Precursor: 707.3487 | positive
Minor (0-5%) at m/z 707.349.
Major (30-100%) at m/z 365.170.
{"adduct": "[2M+Na]+", "formula": "C17H22N6O2", "instrument": "Bruker timsTOF Pro 2", "collision_energy": "20 eV", "ccs": "275.2"}
